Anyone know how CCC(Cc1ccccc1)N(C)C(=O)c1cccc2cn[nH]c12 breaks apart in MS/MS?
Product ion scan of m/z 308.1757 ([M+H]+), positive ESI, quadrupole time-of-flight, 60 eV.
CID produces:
**INTENSE [> 30 %]** 117.046 [C7H5N2+] / 90.034 / 145.041 [C8H5N2O+] / 91.055 [C7H7+]
